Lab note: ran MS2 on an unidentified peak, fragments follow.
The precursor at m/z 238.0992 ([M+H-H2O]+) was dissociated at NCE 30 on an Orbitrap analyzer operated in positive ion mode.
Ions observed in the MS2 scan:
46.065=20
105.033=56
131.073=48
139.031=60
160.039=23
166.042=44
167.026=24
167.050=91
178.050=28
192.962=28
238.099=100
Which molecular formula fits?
C13H18ClNO2
Q: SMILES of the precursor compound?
c1ccc(C2(O)OCC(C)(C)NC2C)cc1Cl
Name:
Radafaxine
